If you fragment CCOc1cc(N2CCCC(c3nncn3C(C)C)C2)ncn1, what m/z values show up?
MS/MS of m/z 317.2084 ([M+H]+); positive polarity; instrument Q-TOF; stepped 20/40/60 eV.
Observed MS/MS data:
92.050 / 2.4, 96.056 / 2.8 (C4H6N3+), 108.056 / 3.3 (C5H6N3+), 109.077 / 2.2 (C6H9N2+), 121.064 / 2.7, 122.072 / 5.0 (C6H8N3+), 124.088 / 3.3 (C6H10N3+), 134.071 / 2.3 (C7H8N3+), 136.088 / 35.6 (C7H10N3+), 151.098 / 7.3 (C7H11N4+), 153.114 / 2.6 (C7H13N4+), 164.119 / 4.7 (C9H14N3+), 177.114 / 12.7 (C9H13N4+), 203.094 / 9.0, 247.131 / 19.2 (C11H15N6O+), 275.162 / 25.2 (C13H19N6O+), 289.178 / 2.8 (C14H21N6O+), 317.210 / 100.0 (C16H25N6O+)
